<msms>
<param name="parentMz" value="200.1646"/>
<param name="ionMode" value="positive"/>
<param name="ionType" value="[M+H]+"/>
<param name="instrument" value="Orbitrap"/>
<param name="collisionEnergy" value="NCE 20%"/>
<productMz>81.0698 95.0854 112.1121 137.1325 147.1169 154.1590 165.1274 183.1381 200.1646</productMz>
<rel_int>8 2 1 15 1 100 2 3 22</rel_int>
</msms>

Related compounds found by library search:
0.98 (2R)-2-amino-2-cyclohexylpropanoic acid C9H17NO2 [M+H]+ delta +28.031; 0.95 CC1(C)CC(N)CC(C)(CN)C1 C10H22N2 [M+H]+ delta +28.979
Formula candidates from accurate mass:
C11H21NO2 (+0.5 ppm)
Best-fit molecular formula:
C11H21NO2
Fragment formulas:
154.1590 C10H20N+, 137.1325 C10H17+, 81.0698 C6H9+
Detected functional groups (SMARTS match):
carboxylic acid; primary amine
Putative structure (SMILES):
CC1CCC(C(C)C)C(N)(C(=O)O)C1
